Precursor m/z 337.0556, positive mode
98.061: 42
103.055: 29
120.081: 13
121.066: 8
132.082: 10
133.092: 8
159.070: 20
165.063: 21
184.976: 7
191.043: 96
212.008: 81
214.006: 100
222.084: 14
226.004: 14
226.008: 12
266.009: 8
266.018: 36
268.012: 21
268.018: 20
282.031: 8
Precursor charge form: [M+H]+. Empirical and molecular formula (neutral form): C15H17BrN2O2. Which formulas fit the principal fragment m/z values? 266.018 C12H13BrNO+, 212.008 C9H11BrN+, 159.070 C10H9NO+, 132.082 C9H10N+, 121.066 C8H9O+, 120.081 C8H10N+, 103.055 C8H7+, 98.061 C5H8NO+. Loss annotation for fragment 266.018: C3H5NO. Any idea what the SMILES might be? O=C1CCC(C(=O)N2CCc3c(Br)cccc3C2)CN1. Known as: 5-(5-bromo-1,2,3,4-tetrahydroisoquinoline-2-carbonyl)piperidin-2-one. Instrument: Bruker timsTOF Pro 2. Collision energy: 40 eV. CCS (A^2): 171.8.
